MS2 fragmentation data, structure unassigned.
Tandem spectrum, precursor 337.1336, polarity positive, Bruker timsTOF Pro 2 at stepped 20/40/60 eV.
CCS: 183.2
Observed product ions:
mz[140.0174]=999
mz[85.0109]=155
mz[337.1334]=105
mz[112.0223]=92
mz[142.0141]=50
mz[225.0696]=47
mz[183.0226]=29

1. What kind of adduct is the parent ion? [M+H]+
2. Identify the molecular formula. C15H20N4O3S
3. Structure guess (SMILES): CCc1ncsc1C(=O)N1CCOCC1c1nnc(C(C)C)o1
